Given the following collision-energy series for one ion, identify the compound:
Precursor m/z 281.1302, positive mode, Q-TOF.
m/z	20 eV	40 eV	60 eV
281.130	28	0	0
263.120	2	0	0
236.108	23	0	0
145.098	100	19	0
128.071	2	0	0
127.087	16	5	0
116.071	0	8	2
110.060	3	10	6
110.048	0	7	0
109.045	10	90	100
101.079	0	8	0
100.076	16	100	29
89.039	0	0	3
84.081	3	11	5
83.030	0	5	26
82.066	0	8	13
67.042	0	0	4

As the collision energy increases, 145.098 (C6H13N2O2+) gives way to 109.045 (C7H6F+) as the dominant ion.
Adduct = [M+H]+
Fragments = 236.108 C13H15FNO2+, 145.098 C6H13N2O2+, 127.087 C6H11N2O+, 109.045 C7H6F+, 100.076 C5H10NO+, 84.081 C5H10N+, 82.066 C5H8N+
Formula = C14H17FN2O3
Smiles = C1CCN(C(=O)Cc2cccc(F)c2)CC1(O)C(N)=O
Name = 1-[2-(3-fluorophenyl)acetyl]-3-hydroxypiperidine-3-carboxamide
